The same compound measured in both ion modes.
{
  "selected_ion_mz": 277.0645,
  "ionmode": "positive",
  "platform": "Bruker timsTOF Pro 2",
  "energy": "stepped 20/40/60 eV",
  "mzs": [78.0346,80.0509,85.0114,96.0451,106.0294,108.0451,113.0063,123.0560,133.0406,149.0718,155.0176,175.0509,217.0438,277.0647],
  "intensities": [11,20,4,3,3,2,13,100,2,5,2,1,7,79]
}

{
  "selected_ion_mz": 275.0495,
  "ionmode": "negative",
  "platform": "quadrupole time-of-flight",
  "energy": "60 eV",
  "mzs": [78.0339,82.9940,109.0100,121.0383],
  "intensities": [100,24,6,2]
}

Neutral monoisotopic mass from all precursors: 276.0572 from 277.0645 as [M+H]+, 276.0568 from 275.0495 as [M-H]-.
Which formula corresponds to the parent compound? C13H12N2O3S. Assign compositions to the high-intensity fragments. from the [M-H]- precursor, 78.0339 C5H4N-. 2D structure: O=C(O)CC(NC(=O)c1cccnc1)c1cccs1.
